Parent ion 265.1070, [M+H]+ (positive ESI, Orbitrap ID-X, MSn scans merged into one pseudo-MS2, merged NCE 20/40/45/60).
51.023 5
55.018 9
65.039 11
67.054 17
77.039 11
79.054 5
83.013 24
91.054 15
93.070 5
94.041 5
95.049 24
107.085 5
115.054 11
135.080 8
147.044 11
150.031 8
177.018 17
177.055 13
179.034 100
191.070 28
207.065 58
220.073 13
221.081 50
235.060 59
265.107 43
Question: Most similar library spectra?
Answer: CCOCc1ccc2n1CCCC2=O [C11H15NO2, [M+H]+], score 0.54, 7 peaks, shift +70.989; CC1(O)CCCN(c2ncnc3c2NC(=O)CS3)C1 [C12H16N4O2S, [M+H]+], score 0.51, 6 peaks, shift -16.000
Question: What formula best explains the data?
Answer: C14H16O5
Question: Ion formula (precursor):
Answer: C14H17O5+
Question: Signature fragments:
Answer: 77.039 = phenyl
Question: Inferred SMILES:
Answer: c1(OC)c(OC)cc(C)c2c(OC)c(C)c(=O)oc12
Question: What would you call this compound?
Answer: 4,7,8-trimethoxy-3,5-dimethylchromen-2-one
Question: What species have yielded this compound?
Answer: Leucas inflata, Juniperus sabina
